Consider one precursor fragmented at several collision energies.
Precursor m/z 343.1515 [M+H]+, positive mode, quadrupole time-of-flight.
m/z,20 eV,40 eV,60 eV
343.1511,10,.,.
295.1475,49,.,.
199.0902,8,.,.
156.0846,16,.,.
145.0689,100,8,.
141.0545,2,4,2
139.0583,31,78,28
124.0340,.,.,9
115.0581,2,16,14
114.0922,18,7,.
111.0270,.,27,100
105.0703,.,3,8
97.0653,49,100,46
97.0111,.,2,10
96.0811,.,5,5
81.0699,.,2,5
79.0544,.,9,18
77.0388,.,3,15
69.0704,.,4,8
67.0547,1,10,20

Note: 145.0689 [C7H13OS+] is the top peak at low CE, replaced by 111.0270 [C6H7S+] once the energy is high.
For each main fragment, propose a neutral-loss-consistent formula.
295.1475 C15H23N2O2S+; 156.0846 C8H14NS+; 145.0689 C7H13OS+; 139.0583 C8H11S+; 115.0581 C6H11S+; 114.0922 C6H12NO+; 111.0270 C6H7S+; 97.0653 C6H9O+
What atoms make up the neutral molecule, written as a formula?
C16H26N2O2S2
Enter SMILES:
CSC1(CNC(=O)NC(C)Cc2ccc(C)s2)CCOCC1
